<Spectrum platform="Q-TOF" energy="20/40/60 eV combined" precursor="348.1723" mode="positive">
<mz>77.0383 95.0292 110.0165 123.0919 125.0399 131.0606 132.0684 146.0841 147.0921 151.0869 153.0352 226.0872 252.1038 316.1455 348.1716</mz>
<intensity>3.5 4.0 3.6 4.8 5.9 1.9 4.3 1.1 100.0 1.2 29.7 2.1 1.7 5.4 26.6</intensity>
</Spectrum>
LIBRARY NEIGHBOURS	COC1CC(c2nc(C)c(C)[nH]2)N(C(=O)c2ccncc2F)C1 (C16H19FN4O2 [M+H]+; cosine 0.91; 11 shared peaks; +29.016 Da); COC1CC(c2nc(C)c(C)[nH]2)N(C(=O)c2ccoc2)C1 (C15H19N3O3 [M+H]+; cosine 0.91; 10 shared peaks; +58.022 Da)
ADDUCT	[M+H]+
CANDIDATE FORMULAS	C19H26NO3P (0.0 ppm), C18H22FN3O3 (+1.5 ppm), C15H26ClF4NO (+3.2 ppm), C17H27ClFNO3 (-3.8 ppm), C21H21N3O2 (+4.7 ppm); 51 CHNOPSFCl formulas within 10 ppm
FORMULA	C18H22FN3O3
GROUPS	amide, methoxy, benzene ring, pyrrolidine, imidazole, aryl fluoride
SMILES	COc1cccc(C(=O)N2CC(OC)CC2c2nc(C)c(C)[nH]2)c1F
